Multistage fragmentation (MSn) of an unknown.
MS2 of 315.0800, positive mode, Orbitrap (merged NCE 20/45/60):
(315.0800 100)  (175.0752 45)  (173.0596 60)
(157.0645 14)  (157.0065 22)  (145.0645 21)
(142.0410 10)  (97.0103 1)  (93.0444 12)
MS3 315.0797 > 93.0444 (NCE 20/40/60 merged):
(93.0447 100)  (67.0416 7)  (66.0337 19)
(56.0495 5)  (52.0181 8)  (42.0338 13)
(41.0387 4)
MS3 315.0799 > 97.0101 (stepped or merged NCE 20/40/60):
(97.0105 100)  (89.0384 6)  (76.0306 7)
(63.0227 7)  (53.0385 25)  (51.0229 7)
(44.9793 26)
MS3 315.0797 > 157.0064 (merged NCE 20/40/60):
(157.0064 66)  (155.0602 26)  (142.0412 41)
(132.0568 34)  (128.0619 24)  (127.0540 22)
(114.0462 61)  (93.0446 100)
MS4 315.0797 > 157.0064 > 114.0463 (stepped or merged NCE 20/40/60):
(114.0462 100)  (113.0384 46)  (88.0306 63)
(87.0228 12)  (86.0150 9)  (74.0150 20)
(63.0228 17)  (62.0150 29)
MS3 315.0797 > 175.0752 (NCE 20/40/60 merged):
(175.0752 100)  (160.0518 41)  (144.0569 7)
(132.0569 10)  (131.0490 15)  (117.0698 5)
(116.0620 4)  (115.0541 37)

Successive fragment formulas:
C16H15N2O3S+ -(C11H10O3S)-> C5H5N2+
C16H15N2O3S+ -(C11H10O)-> C5H5N2O2S+
Ion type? [M+H]+
Anyone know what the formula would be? C16H14N2O3S
Resolved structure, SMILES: COc1ccc(S(=O)(=O)Nc2ccncc2)c2ccccc12
